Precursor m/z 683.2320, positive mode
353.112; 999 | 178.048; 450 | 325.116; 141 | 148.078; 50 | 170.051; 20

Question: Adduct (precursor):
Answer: [2M+Na]+
Question: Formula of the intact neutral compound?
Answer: C17H18N2O5
Question: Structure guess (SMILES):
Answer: CC(C)c1cc(C(=O)N2CCOc3ccccc3C2C(=O)O)on1
Question: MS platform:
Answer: Bruker timsTOF Pro 2
Question: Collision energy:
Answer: 40 eV
Question: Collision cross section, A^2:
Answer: 251.7
